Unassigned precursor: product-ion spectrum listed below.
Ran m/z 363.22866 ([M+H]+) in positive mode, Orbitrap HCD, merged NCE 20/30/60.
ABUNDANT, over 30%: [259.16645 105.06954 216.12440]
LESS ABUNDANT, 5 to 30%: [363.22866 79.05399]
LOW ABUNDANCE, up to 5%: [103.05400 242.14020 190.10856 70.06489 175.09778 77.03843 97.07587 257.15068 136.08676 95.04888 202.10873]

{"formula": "C21H26N6", "rdbe": "12", "smiles": "Cc1cc(C)n(-c2cc(N3CCN(C(C)c4ccccc4)CC3)ncn2)n1"}
